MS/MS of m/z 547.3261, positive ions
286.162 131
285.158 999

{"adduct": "[2M+Na]+", "formula": "C15H22N2O2", "instrument": "Bruker timsTOF Pro 2", "collision_energy": "40 eV", "ccs": "238.8"}
